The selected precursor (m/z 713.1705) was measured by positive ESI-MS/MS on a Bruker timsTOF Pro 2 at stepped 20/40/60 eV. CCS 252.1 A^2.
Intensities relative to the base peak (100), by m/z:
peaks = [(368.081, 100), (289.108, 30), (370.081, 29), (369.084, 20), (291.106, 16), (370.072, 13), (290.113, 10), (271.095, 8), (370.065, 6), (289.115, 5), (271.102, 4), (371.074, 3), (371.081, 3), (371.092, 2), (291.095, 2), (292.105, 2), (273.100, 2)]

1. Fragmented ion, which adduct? [2M+Na]+
2. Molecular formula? C14H20ClN3O3S
3. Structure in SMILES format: Cc1ccc(C(=O)N2CCCCC2CNS(N)(=O)=O)c(Cl)c1
4. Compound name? N-{[1-(2-chloro-4-methylbenzoyl)piperidin-2-yl]methyl}aminosulfonamide
